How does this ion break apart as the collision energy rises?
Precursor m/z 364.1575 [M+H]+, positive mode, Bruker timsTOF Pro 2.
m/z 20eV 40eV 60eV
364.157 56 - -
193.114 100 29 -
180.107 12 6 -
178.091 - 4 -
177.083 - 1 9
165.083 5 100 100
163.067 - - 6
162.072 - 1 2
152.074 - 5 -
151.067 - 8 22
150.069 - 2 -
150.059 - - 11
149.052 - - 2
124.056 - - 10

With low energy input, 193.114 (C11H14FN2+) is the prominent product ion; with high energy input, 165.083 (C9H10FN2+) is.
Question: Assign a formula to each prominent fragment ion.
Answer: 193.114 C11H14FN2+, 180.107 C10H13FN2+, 165.083 C9H10FN2+, 151.067 C8H8FN2+, 150.059 C8H7FN2+, 124.056 C7H7FN+
Question: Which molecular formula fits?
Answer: C20H18FN5O
Question: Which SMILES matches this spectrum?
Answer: CN1CCCN(Cc2nnc(-c3ccc(C#N)cc3)o2)c2cc(F)ccc21
